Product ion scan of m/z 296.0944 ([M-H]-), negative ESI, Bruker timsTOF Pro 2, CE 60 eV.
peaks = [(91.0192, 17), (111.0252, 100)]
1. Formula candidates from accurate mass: C14H16FNO5 (+1.4 ppm), C15H20FNS2 (-1.5 ppm), C10H21ClN3O3P (+2.6 ppm), C9H17ClF5N3 (-4.8 ppm), C17H15NO4 (+5.3 ppm); 32 CHNOPSFCl formulas within 10 ppm
2. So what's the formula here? C14H16FNO5
3. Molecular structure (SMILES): O=C(O)C1CN(C(=O)CCOc2ccccc2F)CCO1
